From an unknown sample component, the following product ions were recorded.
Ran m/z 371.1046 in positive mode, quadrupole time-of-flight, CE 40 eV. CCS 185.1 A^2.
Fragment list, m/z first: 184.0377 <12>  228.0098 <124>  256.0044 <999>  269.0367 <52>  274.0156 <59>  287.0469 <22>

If [M+H]+ is correct, the neutral compound is 371.1046 - 1.0073 = 370.0973 Da.
142 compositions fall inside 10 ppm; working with C17H17F3N2O2S (+2.8 ppm; RDBE 9).
Candidate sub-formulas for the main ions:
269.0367 C12H8F3N2S+, loss of C5H10O2
256.0044 C11H5F3NOS+, loss of C6H13NO
228.0098 C10H5F3NS+, loss of C7H13NO2
Annotated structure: N-{[1-(hydroxymethyl)cyclopropyl]methyl}-N-methyl-2-[3-(trifluoromethyl)phenyl]-1,3-thiazole-4-carboxamide (C17H17F3N2O2S), CN(CC1(CO)CC1)C(=O)c1csc(-c2cccc(C(F)(F)F)c2)n1
